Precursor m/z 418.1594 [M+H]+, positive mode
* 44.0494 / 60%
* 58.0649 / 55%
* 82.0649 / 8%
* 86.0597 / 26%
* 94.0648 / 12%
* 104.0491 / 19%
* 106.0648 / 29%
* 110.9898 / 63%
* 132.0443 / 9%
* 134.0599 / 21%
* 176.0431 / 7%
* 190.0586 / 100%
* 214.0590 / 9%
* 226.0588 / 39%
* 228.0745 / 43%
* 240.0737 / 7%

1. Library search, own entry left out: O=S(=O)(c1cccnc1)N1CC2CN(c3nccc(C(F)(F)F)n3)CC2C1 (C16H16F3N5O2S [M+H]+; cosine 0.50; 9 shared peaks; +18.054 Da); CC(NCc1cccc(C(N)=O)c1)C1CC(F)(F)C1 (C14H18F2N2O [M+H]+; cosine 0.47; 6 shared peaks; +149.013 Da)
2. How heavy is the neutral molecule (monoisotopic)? 417.1525
3. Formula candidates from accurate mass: C19H18F3N7O (-0.9 ppm), C18H28ClF4NOS (+1.2 ppm), C26H21F2NO2 (-4.6 ppm); 76 CHNOPSFCl formulas within 5 ppm
4. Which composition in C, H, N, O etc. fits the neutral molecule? C19H18F3N7O
5. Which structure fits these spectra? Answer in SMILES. O=C(Cn1nnc2ccccc21)N1CC2CN(c3nccc(C(F)(F)F)n3)CC2C1
6. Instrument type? Orbitrap ID-X
7. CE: NCE 60
